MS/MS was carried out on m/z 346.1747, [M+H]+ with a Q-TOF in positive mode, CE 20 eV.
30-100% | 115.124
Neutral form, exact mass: 345.1664. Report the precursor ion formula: C16H23F3N3O2+. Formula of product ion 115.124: C6H15N2+. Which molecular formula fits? C16H22F3N3O2. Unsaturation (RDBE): 6. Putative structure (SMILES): c1cc(OC)ccc1C(NC(=O)N1CCCN(C)CC1)C(F)(F)F.
